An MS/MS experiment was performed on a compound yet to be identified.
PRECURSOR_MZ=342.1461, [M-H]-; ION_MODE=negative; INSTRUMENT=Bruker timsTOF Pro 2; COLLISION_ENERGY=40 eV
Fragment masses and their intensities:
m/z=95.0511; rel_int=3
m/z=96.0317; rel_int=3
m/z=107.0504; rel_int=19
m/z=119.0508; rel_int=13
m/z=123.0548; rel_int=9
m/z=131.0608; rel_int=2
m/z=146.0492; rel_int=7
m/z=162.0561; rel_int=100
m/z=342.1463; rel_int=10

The [M-H]- assignment implies a neutral mass of 342.1461 + 1.0073 = 343.1534 Da.
Got 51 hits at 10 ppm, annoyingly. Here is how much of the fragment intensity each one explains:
C18H21N3O4 +0.5 ppm, 100%
C11H21N9O2S -1.5 ppm, 100%
C15H22FN3O5 -2.8 ppm, 100%
C13H22ClN7O2 +3.0 ppm, 100%
Tied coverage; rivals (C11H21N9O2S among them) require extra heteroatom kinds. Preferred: C18H21N3O4, +0.5 ppm, RDBE 10.
Consistent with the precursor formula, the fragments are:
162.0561 C9H8NO2-, loss of C9H12N2O2
146.0492 C8H6N2O-, loss of C10H14NO3
123.0548 C6H7N2O-, loss of C12H13NO3
119.0508 C8H7O-, loss of C10H13N3O3
107.0504 C7H7O-, loss of C11H13N3O3
95.0511 C6H7O-, loss of C12H13N3O3
Fragmentation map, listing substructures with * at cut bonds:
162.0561 *NC(=O)c1ccc2c(c1)COC2
123.0548 *CC(C*)c1nc(C)no1
119.0508 *c1ccc2c(c1)COC2
95.0511 *CC1CC(*)CC1O
Compound: Cc1noc(C2CC(O)C(CNC(=O)c3ccc4c(c3)COC4)C2)n1; Formula: C18H21N3O4
